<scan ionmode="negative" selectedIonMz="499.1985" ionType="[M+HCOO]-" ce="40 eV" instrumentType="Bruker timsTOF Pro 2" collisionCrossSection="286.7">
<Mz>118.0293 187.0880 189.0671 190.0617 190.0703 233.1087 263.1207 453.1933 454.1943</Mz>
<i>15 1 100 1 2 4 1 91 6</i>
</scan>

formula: C27H26N4O3
neutral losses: CH2O2 (formic acid from the adduct) to 453.1933
rdbe: 17
name: 1-benzyl-N-[3-(ethylcarbamoyl)phenyl]-3-(3-methoxyphenyl)-1H-pyrazole-4-carboxamide
smiles: C(=O)(Nc1cccc(C(=O)NCC)c1)c1cn(Cc2ccccc2)nc1-c1cccc(OC)c1
